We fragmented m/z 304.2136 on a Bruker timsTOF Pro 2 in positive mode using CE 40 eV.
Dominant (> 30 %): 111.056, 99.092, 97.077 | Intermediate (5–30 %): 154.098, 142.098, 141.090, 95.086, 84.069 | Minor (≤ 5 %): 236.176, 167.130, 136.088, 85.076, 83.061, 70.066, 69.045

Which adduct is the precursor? [M+H]+
Formula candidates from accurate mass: C16H25N5O (+1.4 ppm), C16H33NS2 (+2.9 ppm), C13H29N5OS (-9.8 ppm); 8 CHNOPSFCl formulas within 10 ppm
Which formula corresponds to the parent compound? C16H25N5O
What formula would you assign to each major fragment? 154.098 C7H12N3O+, 142.098 C6H12N3O+, 141.090 C6H11N3O+, 111.056 C5H7N2O+, 99.092 C5H11N2+, 97.077 C5H9N2+, 95.086 C7H11+, 84.069 C4H8N2+
rdbe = 7
Resolved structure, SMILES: CN1CCN(C(=O)NCCC2=CCCC2)CC1c1ncc[nH]1
